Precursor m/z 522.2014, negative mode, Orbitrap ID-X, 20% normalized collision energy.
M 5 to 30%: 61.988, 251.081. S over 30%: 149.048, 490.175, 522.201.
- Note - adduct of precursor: [M-H]-
- Neutral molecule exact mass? 523.2107
- Candidate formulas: C24H31F6N3OS (-1.0 ppm), C32H27F2N3O2 (+2.9 ppm), C31H29N3O5 (-3.9 ppm), C29H31ClF5N (+4.1 ppm); 169 CHNOPSFCl formulas within 5 ppm
- What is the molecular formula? C31H29N3O5
- Fragment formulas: 490.175 C30H24N3O4-, 251.081 C15H11N2O2-, 149.048 C8H7NO2-
- Based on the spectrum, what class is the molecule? Diazanaphthalenes / Benzodiazines
- What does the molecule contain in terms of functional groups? amide, lactam, phenol, methoxy, aniline nitrogen, benzene ring
- Output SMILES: COc1ccc(C2Nc3cccc(O)c3C(=O)N2Cc2ccccc2)cc1COc1ccc(NC(C)=O)cc1
